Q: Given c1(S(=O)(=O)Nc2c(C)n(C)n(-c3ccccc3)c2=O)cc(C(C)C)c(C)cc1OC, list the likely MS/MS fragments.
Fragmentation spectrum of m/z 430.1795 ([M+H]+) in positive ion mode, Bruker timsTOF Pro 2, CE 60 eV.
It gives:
<mz_array>83.061 202.098 84.068 109.040 93.058 147.056 173.072 147.093</mz_array>
<intensity_array>100 30 26 5 4 4 3 2</intensity_array>
<ion>"C4H7N2+" "C11H12N3O+" "C4H8N2+" "C5H5N2O+" "" "" "C10H9N2O+" "C9H11N2+"</ion>
CCS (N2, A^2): 204.2
